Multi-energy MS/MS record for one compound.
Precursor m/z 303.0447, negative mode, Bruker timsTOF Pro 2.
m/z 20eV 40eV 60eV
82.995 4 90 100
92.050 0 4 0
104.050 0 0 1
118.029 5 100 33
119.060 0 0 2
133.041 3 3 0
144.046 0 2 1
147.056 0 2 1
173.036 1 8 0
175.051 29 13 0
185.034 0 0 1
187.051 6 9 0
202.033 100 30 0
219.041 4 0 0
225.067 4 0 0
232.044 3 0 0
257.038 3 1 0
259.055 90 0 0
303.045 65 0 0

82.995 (C4H3S-) becomes the base peak at high energy, while 202.033 (C11H8NOS-) holds that role at low energy.
Which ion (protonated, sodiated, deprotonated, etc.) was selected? [M-H]-
Formula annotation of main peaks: 259.055 C13H11N2O2S-; 202.033 C11H8NOS-; 175.051 C9H7N2O2-; 118.029 C7H4NO-; 82.995 C4H3S-
Identify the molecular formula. C14H12N2O4S
Annotation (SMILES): O=C(O)CNC(=O)c1ccc(NC(=O)c2cccs2)cc1
